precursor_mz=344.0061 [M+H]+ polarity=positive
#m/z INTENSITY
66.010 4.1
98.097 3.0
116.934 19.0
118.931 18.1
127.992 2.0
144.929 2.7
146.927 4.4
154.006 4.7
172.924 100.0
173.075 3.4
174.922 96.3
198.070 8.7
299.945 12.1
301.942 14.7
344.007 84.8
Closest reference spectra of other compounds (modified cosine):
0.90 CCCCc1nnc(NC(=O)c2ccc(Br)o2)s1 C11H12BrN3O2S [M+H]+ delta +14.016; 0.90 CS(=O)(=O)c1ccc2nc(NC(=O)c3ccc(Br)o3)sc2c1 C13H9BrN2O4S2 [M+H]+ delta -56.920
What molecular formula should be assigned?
C12H14BrN3O2S
Which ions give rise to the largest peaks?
299.945 C9H7BrN3O2S+; 198.070 C8H12N3OS+; 172.924 C5H2BrO2+; 116.934 C3H2Br+
Molecular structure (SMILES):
CCC(CC)c1nnc(NC(=O)c2ccc(Br)o2)s1
Which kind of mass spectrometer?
Bruker timsTOF Pro 2
Collision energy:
stepped 20/40/60 eV
CCS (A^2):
171.8
